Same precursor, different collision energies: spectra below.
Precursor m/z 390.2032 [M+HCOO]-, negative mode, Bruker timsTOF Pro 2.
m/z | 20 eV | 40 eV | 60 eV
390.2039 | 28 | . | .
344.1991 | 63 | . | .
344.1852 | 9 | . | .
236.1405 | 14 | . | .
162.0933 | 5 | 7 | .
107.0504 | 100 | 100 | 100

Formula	C19H27N3O3
Smiles	Cc1cccc(OC(C)CNC(=O)NC(C)Cc2c(C)noc2C)c1
